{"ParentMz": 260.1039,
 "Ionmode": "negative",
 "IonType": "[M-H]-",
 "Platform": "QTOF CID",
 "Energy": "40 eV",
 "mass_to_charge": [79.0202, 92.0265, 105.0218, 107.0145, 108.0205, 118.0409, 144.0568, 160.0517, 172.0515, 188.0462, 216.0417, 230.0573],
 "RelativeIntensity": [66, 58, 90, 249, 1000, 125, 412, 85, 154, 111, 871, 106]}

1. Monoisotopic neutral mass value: 261.1113
2. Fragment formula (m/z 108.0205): C4H2N3O-
3. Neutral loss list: C4H8O2 (C4H8O2) to 172.0515
4. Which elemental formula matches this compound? C13H15N3O3
5. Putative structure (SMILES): CCOc1ccc(C(=O)Nc2cc[nH]n2)cc1OC
